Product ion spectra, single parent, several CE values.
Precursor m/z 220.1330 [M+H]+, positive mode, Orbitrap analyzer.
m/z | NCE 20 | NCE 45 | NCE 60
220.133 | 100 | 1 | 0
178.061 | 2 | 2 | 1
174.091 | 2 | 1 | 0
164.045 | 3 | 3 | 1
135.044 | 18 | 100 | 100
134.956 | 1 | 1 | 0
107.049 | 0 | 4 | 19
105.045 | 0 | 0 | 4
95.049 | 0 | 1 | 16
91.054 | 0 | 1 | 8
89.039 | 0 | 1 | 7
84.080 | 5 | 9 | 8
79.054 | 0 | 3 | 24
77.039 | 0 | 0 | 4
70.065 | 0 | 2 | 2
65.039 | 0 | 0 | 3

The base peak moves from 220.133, C13H18NO2+, at the lowest energy to 135.044, C8H7O2+, at the highest.
FORMULA	C13H17NO2
SMILES	O=C(O)c1cccc(CN2CCCCC2)c1
